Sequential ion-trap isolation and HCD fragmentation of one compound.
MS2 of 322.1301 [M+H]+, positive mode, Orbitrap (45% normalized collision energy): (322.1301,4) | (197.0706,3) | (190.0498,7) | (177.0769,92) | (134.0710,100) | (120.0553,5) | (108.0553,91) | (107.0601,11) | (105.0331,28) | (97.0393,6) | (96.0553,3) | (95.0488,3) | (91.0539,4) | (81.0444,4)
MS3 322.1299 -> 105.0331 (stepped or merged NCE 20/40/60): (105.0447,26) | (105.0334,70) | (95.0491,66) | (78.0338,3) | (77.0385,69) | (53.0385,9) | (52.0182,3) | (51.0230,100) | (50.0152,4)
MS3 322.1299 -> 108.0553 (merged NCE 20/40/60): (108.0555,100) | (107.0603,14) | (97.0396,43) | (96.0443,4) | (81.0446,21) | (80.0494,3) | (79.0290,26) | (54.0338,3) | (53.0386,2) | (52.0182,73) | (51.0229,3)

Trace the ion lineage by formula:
C17H16N5O2+ -(C12H10N2O2)-> C5H6N3+
formula: C17H15N5O2
name: 5-phenyl-N-[1-(pyrazin-2-yl)azetidin-3-yl]-1,2-oxazole-3-carboxamide
smiles: O=C(NC1CN(c2cnccn2)C1)c1cc(-c2ccccc2)on1
